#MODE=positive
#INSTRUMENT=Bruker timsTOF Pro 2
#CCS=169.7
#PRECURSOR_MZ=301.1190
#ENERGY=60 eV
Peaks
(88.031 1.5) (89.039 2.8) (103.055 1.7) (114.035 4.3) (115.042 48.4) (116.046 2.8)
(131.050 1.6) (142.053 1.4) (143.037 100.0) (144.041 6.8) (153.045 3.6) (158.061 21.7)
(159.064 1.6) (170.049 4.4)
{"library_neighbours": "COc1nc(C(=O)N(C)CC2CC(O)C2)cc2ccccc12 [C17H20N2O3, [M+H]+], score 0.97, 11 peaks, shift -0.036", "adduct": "[M+H]+", "formula": "C16H16N2O4", "rdbe": "10", "smiles": "c1ccc2cc(C(=O)NCC3(C(=O)O)CC3)nc(OC)c2c1"}
